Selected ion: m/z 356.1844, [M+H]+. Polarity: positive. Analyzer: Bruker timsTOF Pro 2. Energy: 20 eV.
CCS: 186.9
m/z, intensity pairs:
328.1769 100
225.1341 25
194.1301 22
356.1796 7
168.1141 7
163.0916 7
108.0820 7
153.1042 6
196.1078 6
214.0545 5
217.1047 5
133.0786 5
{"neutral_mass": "355.1757", "formula": "C17H21N7O2", "rdbe": "11", "groups": "amide; urea; benzene ring; piperidine", "smiles": "O=C(Cn1nnc(-c2ccccc2)n1)N1CCC(N2CCNC2=O)CC1", "name": "1-{1-[2-(5-phenyl-2H-1,2,3,4-tetrazol-2-yl)acetyl]piperidin-4-yl}imidazolidin-2-one"}
